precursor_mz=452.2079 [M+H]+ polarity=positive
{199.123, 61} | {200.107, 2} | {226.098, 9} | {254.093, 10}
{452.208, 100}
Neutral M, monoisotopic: 451.2008. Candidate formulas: C19H26F5N5O2 (-0.1 ppm), C27H25N5O2 (-0.4 ppm), C27H33NOS2 (+0.6 ppm); 78 CHNOPSFCl formulas within 5 ppm. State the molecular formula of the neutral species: C27H25N5O2. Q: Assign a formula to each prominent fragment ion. 226.098 C13H12N3O+, 199.123 C13H15N2+. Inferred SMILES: c1cccc2c1NC(=O)C2C1CCN(C(=O)c2ccc3c(C)nn(-c4ccccc4)c3n2)CC1. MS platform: Orbitrap ID-X. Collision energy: 20% (normalized).
